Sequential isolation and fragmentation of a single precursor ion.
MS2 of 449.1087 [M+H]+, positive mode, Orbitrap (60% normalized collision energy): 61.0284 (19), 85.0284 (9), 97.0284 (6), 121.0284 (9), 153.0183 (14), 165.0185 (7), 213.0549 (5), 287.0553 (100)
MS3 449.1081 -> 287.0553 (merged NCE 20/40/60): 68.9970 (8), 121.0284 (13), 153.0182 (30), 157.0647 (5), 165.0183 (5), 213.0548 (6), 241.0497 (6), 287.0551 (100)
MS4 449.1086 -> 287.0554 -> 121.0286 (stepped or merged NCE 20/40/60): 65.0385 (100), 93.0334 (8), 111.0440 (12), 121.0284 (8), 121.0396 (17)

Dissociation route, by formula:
C21H21O11+ -(C6H10O5)-> C15H11O6+
Formula	C21H20O11
Np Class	Shikimates and Phenylpropanoids; Flavonoids; Flavonols
Smiles	O=c1c(OC2OC(CO)C(O)C(O)C2O)c(-c2ccc(O)cc2)oc2cc(O)cc(O)c12
Reported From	Camellia sinensis, Phaseolus vulgaris and others
